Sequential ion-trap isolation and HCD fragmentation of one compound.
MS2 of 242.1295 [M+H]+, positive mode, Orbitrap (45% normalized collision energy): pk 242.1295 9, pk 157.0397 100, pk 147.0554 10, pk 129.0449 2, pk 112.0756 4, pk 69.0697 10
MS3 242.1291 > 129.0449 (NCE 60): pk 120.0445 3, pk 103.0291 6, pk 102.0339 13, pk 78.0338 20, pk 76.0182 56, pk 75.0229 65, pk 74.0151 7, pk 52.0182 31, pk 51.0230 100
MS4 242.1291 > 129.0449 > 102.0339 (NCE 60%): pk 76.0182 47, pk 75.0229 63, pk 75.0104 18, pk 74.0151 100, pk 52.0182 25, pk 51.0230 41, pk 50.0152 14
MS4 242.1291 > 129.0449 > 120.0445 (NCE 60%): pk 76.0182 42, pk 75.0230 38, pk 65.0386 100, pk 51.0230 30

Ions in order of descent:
C14H16N3O+ -(C6H11NO)-> C8H5N2+ -(CHN)-> C7H4N+
{"formula": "C14H15N3O", "smiles": "O=C(c1ccc2nccnc2c1)N1CCCCC1", "name": "Ampalex"}
